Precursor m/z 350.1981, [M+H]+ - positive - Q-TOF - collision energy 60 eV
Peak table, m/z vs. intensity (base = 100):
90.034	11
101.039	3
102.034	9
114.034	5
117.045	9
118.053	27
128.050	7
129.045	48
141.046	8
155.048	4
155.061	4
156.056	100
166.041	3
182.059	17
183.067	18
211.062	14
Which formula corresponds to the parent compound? C20H23N5O. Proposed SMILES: N#Cc1cnn(-c2ccc(C(=O)N(C3CCCCC3)C3CC3)cc2)c1N.
